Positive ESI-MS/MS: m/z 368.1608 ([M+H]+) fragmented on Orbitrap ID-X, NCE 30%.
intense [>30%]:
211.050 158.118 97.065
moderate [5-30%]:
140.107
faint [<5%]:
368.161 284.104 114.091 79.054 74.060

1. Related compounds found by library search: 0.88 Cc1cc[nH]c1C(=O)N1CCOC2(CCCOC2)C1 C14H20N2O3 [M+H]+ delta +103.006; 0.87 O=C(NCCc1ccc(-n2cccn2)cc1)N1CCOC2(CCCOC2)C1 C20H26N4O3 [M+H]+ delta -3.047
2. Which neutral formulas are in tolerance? C20H27ClFNS (-0.4 ppm), C20H21N3O4 (+0.9 ppm), C15H22ClN7O2 (+3.2 ppm), C19H26ClNO4 (-4.1 ppm), C13H23F6N3S (+5.0 ppm); 39 CHNOPSFCl formulas within 5 ppm
3. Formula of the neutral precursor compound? C20H21N3O4
4. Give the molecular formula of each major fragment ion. 211.050 C12H7N2O2+; 158.118 C8H16NO2+; 140.107 C8H14NO+; 114.091 C6H12NO+; 97.065 C6H9O+
5. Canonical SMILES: O=C(c1cn[nH]c1-c1cc2ccccc2o1)N1CCOC2(CCCOC2)C1
